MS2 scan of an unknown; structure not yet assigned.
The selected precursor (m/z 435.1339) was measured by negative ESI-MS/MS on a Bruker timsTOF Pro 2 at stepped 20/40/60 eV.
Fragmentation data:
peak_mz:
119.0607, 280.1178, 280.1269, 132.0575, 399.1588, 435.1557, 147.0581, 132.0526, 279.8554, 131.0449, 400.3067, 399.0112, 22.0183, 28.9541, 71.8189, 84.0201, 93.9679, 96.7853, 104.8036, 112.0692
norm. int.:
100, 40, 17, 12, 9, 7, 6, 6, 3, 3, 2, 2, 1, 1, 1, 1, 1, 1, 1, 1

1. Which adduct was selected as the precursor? [M+Cl]-
2. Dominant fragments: 399.1588 C22H19N6O2-; 280.1178 C15H14N5O-; 132.0575 C7H6N3-; 119.0607 C7H7N2-
3. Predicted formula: C22H20N6O2
4. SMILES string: O=C(Nc1ccccc1)Nc1ccc(-c2noc(C3CCc4cn[nH]c4C3)n2)cc1
